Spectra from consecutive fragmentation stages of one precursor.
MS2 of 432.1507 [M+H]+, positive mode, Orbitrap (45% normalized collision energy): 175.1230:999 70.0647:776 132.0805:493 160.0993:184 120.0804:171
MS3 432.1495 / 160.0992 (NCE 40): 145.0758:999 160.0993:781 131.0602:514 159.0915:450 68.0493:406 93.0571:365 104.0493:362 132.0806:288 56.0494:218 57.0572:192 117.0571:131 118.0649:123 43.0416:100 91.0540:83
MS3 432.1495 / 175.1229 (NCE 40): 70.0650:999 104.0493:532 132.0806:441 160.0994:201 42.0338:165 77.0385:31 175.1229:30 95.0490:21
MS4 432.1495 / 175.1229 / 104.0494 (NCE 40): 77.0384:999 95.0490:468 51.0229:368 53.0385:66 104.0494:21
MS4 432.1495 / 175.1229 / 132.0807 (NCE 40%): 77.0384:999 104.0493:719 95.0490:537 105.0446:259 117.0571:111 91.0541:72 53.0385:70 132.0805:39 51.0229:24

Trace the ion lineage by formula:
C20H20F6N3O+, minus C10H8F6NO gives C10H12N2+
C20H20F6N3O+, minus C9H5F6NO gives C11H15N2+, minus C4H9N gives C7H6N+
C20H20F6N3O+, minus C9H5F6NO gives C11H15N2+, minus C2H5N gives C9H10N+
Formula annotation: C20H19F6N3O. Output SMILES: c1ccccc1N1CCN(CC(=O)Nc2cc(C(F)(F)F)cc(C(F)(F)F)c2)CC1.
